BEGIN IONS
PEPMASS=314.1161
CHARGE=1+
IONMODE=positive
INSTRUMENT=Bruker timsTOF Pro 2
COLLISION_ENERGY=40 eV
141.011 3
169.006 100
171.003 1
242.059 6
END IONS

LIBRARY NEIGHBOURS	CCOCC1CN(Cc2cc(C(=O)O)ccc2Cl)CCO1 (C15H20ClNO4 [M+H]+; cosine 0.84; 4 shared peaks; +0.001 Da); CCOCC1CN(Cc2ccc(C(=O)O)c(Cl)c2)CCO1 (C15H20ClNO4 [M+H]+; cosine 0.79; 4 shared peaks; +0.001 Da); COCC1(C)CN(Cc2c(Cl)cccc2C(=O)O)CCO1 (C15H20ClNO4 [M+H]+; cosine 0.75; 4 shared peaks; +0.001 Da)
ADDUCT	[M+H]+
FORMULA	C15H20ClNO4
PRECURSOR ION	C15H21ClNO4+
FRAGMENTS	242.059 C11H13ClNO3+; 169.006 C8H6ClO2+
SMILES	COCC1(C)CN(Cc2cc(C(=O)O)ccc2Cl)CCO1
